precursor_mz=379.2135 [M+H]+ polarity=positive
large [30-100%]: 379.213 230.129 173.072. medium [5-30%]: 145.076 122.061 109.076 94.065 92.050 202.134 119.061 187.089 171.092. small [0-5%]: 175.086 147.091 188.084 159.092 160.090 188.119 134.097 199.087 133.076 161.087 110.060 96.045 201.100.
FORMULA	C22H26N4O2
GROUPS	amide, tertiary amine, benzene ring, pyridine, pyrimidine
SMILES	CCN(CC(=O)Nc1c(C)cccc1C)Cc1cc(=O)n2cccc(C)c2n1
INSTRUMENT	Bruker timsTOF Pro 2
COLLISION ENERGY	stepped 20/40/60 eV
CCS	192.8
